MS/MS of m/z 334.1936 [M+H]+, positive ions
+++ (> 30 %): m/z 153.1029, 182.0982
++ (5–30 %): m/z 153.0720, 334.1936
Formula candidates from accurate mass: C16H29FNO3P (-1.8 ppm), C17H29ClFNO2 (-2.3 ppm), C18H24FN3O2 (+3.2 ppm), C15H28ClF4N (+5.1 ppm); 27 CHNOPSFCl formulas within 10 ppm. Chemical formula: C18H24FN3O2. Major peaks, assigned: 182.0982 C10H13FNO+; 153.0720 C9H10FO+. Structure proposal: COc1ccc(CCNCC2CCOC2c2ccnn2C)cc1F. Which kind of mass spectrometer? Bruker timsTOF Pro 2. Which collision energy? 20 eV. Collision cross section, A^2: 176.2.
